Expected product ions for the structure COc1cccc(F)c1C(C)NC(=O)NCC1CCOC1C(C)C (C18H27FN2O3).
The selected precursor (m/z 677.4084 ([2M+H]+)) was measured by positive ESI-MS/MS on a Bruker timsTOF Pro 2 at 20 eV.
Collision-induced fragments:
144.1392 2
187.1444 8
337.1925 3
339.2083 100
